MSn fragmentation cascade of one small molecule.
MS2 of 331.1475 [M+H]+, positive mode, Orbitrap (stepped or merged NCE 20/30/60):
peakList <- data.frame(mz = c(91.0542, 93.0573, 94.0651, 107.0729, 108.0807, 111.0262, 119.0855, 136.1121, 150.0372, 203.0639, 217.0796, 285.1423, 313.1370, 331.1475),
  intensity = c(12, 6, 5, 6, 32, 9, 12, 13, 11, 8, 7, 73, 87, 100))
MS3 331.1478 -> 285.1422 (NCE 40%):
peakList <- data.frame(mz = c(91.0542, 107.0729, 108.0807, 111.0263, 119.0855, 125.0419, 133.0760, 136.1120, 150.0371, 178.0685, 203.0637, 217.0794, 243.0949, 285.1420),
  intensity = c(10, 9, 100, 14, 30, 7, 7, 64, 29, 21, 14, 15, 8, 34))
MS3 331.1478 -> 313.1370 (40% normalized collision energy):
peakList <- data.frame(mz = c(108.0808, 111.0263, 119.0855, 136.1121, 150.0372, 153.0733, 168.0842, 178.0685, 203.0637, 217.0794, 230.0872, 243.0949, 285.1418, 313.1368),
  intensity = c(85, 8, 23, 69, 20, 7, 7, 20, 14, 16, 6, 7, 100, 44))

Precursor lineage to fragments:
C18H23N2O2S+ -(CH2O2)-> C17H21N2S+
C18H23N2O2S+ -(H2O)-> C18H21N2OS+
- Best-fit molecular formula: C18H22N2O2S
- Write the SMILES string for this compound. CCCC1CC(C)(c2csc(Nc3ccc(C)cc3)n2)OC1=O
